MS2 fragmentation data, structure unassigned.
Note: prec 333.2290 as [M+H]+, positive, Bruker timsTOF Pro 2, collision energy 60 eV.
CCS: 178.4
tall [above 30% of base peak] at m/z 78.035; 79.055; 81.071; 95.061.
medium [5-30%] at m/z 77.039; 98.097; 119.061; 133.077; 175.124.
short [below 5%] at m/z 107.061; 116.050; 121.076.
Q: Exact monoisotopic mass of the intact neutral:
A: 332.2212
Q: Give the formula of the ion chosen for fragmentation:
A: C18H29N4O2+
Q: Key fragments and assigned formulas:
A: 133.077 C8H9N2+, 95.061 C5H7N2+, 81.071 C6H9+, 79.055 C6H7+, 78.035 C5H4N+
Q: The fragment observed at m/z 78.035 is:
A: C5H4N+
Q: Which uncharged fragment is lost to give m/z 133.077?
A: C10H20N2O2
Q: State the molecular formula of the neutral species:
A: C18H28N4O2
Q: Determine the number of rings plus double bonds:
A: 7
Q: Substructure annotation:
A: amide, aniline nitrogen, pyridine
Q: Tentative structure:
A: CC(C)(C)C(=O)NCC(=O)NC1CCC(Nc2ccccn2)CC1
